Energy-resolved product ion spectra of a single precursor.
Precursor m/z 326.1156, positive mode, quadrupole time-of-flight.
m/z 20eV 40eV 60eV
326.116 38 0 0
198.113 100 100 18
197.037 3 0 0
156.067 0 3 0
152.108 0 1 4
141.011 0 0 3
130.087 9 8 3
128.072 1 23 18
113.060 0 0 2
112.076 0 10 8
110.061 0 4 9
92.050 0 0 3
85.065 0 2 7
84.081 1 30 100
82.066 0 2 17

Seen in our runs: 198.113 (C10H16NO3+) tops the low-energy scan, 84.081 (C5H10N+) tops the high-energy scan.
1. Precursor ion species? [M+H]+
2. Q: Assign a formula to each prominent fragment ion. 198.113 C10H16NO3+, 128.072 C6H10NO2+, 112.076 C6H10NO+, 84.081 C5H10N+, 82.066 C5H8N+
3. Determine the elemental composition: C16H20ClNO4
4. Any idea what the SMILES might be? CC1(C(=O)O)CCN(C(=O)CCCOc2ccccc2Cl)C1
